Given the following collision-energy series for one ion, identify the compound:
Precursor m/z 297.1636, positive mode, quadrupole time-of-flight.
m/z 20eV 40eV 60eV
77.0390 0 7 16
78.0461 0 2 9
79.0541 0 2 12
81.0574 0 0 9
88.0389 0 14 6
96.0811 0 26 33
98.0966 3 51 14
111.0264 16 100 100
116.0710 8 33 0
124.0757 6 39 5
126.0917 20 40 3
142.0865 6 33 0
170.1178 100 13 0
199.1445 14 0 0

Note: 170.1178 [C9H16NO2+] is the top peak at low CE, replaced by 111.0264 [C6H7S+] once the energy is high.
Adduct: [M+H]+
Fragments: 199.1445 C10H19N2O2+, 170.1178 C9H16NO2+, 142.0865 C7H12NO2+, 126.0917 C7H12NO+, 124.0757 C7H10NO+, 111.0264 C6H7S+, 98.0966 C6H12N+, 96.0811 C6H10N+
Formula: C15H24N2O2S
Smiles: N(Cc1sccc1C)C(=O)N1CCCC(COCC)C1
